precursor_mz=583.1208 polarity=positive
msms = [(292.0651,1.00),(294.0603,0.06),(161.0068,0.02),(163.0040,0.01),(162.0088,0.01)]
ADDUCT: [2M+H]+
FORMULA: C14H13NO4S
FRAGMENTS: 292.0651 C14H14NO4S+
SMILES: O=C(O)C1CN(C(=O)c2ccc3sccc3c2)CCO1
NAME: 4-(1-benzothiophene-5-carbonyl)morpholine-2-carboxylic acid
INSTRUMENT: Bruker timsTOF Pro 2
COLLISION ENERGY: 20 eV
CCS: 221.9
